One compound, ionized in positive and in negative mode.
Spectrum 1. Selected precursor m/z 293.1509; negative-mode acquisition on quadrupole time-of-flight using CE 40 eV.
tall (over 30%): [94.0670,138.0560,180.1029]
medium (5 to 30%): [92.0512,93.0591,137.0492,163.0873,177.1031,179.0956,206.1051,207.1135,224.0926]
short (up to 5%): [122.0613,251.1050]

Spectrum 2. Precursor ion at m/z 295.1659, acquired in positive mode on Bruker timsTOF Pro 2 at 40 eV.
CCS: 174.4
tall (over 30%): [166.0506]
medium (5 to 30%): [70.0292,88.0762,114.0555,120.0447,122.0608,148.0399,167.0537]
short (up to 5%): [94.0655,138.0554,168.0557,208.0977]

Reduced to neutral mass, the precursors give 294.1582 from 293.1509 as [M-H]-, 294.1586 from 295.1659 as [M+H]+.
1. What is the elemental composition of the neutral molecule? C15H22N2O4
2. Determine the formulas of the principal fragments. from the [M-H]- precursor, 180.1029 C10H14NO2-; 177.1031 C10H13N2O-; 138.0560 C7H8NO2-; 137.0492 C7H7NO2-; 94.0670 C6H8N-
3. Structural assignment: Cc1[nH]c(C(=O)N2CCOCC2)c(C)c1C(=O)OC(C)C
4. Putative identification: propan-2-yl 2,4-dimethyl-5-(morpholine-4-carbonyl)-1H-pyrrole-3-carboxylate
